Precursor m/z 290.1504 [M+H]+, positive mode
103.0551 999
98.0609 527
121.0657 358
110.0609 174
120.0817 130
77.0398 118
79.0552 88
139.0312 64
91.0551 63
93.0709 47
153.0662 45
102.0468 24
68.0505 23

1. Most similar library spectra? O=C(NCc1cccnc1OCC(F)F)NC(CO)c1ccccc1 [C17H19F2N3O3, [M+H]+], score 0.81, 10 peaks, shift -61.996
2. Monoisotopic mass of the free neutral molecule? 289.1426
3. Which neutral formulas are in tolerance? C10H22F3N3OS (-1.5 ppm), C15H19N3O3 (+1.7 ppm), C13H21F2N3S (+2.4 ppm), C8H16FN9O2 (+7.0 ppm); 19 CHNOPSFCl formulas within 10 ppm
4. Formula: C15H19N3O3
5. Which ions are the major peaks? 121.0657 C8H9O+, 103.0551 C8H7+, 98.0609 C5H8NO+
6. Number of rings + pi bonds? 8
7. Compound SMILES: Cc1noc(C)c1CNC(=O)NC(CO)c1ccccc1
8. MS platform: Bruker timsTOF Pro 2
9. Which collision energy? 40 eV
10. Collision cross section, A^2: 164.2
